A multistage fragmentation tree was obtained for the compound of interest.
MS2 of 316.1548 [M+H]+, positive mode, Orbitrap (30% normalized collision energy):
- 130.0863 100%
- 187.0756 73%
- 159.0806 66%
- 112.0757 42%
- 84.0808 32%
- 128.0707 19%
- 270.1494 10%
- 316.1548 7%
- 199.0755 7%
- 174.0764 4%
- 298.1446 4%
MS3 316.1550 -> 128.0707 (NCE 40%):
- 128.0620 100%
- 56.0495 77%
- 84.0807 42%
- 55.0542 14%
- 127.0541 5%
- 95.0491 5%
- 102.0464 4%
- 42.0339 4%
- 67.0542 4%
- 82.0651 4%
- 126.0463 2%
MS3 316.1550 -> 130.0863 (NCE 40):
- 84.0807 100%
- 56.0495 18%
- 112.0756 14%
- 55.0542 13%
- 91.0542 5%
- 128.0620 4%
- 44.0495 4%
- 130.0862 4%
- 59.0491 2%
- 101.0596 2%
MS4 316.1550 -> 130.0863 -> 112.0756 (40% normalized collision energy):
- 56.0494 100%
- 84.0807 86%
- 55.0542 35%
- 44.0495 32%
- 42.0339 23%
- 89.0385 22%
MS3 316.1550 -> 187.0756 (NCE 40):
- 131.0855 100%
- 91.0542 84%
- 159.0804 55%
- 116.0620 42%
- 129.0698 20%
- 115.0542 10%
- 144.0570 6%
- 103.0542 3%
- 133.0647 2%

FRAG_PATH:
C18H22NO4+ -(C12H12O2)-> C6H10NO2+
C18H22NO4+ -(C12H10O2)-> C6H12NO2+ -(H2O)-> C6H10NO+
C18H22NO4+ -(C6H11NO2)-> C12H11O2+
- Candidate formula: C18H21NO4
- Structure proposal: Cc1ccc2c(CC(=O)N3CCCC(C(=O)O)C3)coc2c1C
